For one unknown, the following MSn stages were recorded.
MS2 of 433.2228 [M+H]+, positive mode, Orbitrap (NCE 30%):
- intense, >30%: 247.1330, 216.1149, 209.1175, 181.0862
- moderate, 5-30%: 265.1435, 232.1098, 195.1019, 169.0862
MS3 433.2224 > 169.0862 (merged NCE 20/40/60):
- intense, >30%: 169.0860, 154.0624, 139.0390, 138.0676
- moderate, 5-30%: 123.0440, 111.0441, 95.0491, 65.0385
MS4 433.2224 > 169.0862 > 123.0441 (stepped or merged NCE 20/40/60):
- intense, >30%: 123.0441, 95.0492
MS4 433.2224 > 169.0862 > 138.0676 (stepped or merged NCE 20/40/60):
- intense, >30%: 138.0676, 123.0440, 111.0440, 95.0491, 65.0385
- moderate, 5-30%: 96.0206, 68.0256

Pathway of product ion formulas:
C24H33O7+ -(C15H20O4)-> C9H13O3+ -(C2H6O)-> C7H7O2+
C24H33O7+ -(C15H20O4)-> C9H13O3+ -(CH3O)-> C8H10O2+
Which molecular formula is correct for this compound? C24H32O7. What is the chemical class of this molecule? Lignans, neolignans and related compounds > Furanoid lignans > Tetrahydrofuran lignans. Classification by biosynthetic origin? Shikimates and Phenylpropanoids; Lignans; Furanoid lignans. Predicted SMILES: COc1cc(C2OC(c3cc(OC)c(OC)c(OC)c3)C(C)C2C)cc(OC)c1OC. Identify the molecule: (2R,3R,4R,5R)-3,4-dimethyl-2,5-bis(3,4,5-trimethoxyphenyl)oxolane.
